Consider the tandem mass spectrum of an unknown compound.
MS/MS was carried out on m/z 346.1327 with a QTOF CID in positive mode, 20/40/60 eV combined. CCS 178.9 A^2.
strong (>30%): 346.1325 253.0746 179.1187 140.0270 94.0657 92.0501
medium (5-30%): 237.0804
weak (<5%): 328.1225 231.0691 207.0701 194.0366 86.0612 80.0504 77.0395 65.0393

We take [M+H]+, so the intact neutral weighs 346.1327 - 1.0073 = 345.1254 Da.
For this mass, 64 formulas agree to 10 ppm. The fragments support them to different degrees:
C16H19N5O2S -1.5 ppm, 100%
C13H17F2N5O4 +1.6 ppm, 100%
C18H20ClN3O2 +3.0 ppm, 100%
Both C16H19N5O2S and C18H20ClN3O2 rationalize the MS/MS pattern to the same extent, and the correct formula is C18H20ClN3O2 (+3.0 ppm, RDBE 10).
Fragment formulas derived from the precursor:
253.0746 C12H14ClN2O2+, loss of C6H7N
179.1187 C10H15N2O+, loss of C8H6ClNO
140.0270 C7H7ClN+, loss of C11H14N2O2
94.0657 C6H8N+, loss of C12H13ClN2O2
92.0501 C6H6N+, loss of C12H15ClN2O2
Fragment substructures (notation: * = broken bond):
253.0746 *N(CCO)C1CCN(c2ccccc2Cl)C1=O
179.1187 *CC(*)N(CCO)Cc1cccnc1
140.0270 *CN(*)c1ccccc1Cl
94.0657 *Cc1cccnc1
Our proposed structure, O=C1C(N(CCO)Cc2cccnc2)CCN1c1ccccc1Cl, matches the formula C18H20ClN3O2.
